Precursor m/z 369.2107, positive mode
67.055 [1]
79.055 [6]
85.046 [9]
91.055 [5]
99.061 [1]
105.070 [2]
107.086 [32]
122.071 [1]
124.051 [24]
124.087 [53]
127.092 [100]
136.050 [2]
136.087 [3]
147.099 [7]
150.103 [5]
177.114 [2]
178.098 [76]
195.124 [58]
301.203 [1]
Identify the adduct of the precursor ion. [M+H]+. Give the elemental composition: C18H26F2N4O2. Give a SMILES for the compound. CC1CC(NC(=O)C2CC(F)(F)CCC2(C)C)C(=O)N1c1cnn(C)c1. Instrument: Bruker timsTOF Pro 2. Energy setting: 40 eV. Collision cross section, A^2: 189.8.
